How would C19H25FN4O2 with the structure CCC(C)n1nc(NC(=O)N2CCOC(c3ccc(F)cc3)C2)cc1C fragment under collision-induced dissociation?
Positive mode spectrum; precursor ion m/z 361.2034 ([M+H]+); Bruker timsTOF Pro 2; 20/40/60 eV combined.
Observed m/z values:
strong (>30%): 124.051 180.114 182.099 361.205
medium (5-30%): 109.046 137.065 138.072 164.088
weak (<5%): 123.061 135.055 136.057 305.142
Collision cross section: 193.9
